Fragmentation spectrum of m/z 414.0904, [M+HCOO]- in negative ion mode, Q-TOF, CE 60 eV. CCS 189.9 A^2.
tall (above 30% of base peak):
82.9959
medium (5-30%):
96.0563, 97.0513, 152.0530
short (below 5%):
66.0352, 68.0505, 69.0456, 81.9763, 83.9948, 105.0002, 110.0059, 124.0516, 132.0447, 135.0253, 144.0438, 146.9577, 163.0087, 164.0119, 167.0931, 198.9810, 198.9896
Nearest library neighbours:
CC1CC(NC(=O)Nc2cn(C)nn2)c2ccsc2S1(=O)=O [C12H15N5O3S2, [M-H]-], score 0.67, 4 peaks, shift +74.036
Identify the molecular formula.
C14H19N5O3S2
Proposed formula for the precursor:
C15H20N5O5S2-
How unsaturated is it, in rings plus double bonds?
8
Structure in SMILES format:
CCn1ncnc1CNC(=O)NC1CC(C)S(=O)(=O)c2sccc21
